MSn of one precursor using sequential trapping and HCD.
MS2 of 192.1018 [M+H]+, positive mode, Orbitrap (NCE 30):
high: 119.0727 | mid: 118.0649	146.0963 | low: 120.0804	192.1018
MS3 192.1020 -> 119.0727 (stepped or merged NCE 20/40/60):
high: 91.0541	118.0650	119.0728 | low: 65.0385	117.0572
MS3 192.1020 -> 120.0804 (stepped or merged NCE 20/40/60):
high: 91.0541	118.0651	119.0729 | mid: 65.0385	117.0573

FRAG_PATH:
C11H14NO2+ -(C3H5O2)-> C8H9N+
C11H14NO2+ -(C3H4O2)-> C8H10N+
- So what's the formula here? C11H13NO2
- Suggested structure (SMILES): CC(C(=O)O)N1CCc2ccccc21
